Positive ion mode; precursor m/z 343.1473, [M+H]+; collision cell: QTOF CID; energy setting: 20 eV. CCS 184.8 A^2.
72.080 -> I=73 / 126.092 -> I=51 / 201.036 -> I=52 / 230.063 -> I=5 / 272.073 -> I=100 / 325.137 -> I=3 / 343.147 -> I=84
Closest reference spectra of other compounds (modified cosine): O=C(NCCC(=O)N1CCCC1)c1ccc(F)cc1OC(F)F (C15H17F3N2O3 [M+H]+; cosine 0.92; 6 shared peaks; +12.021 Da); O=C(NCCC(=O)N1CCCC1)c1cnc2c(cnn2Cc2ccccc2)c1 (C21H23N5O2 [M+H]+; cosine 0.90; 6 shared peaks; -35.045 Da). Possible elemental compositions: C16H20F2N2O4 (+2.7 ppm), C16H23FN2O3S (-3.9 ppm), C18H27ClO2S (-5.9 ppm), C11H23FN4O5S (+7.9 ppm); 66 CHNOPSFCl formulas within 10 ppm. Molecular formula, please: C16H20F2N2O4. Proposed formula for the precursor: C16H21F2N2O4+. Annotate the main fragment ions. 325.137 C16H19F2N2O3+; 272.073 C12H12F2NO4+; 230.063 C10H10F2NO3+; 201.036 C9H7F2O3+; 126.092 C7H12NO+; 72.080 C4H10N+. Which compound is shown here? 4-(difluoromethoxy)-3-methoxy-N-[3-oxo-3-(pyrrolidin-1-yl)propyl]benzamide. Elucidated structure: COc1cc(C(=O)NCCC(=O)N2CCCC2)ccc1OC(F)F.
